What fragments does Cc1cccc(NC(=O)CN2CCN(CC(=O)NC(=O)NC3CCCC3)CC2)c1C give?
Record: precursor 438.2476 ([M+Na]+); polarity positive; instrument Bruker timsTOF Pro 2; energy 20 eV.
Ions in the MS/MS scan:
{"mz": [260.1739,282.1566,353.1594,354.1547,438.2472], "h": [53,59,1000,28,428], "label": ["","C12H20N5O3+","C17H22N4NaO3+","C16H21N5NaO3+","C22H33N5NaO3+"]}
CCS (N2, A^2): 209.9
